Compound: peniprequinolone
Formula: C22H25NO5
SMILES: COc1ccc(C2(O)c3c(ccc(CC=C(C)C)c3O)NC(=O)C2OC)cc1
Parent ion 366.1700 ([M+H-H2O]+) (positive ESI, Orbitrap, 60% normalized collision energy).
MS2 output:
Mass,rel. int.,assignment
250.0859,0.43,C16H12NO2+
264.0659,1.00,C16H10NO3+
295.0853,0.66,C17H13NO4+
